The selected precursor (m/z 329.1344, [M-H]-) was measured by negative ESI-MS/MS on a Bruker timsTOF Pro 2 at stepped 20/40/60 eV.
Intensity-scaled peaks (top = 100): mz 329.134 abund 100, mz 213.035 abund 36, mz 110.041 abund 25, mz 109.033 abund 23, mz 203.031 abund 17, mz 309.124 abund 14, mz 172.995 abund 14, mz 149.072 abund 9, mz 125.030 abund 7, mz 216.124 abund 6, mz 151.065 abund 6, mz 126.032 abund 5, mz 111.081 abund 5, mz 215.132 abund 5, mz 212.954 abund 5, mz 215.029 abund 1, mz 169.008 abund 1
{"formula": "C15H23FN2O3S", "smiles": "CNS(=O)(=O)c1ccc(NCC2(C)CCCCC2O)c(F)c1", "name": "3-fluoro-4-{[(2-hydroxy-1-methylcyclohexyl)methyl]amino}-N-methylbenzene-1-sulfonamide"}
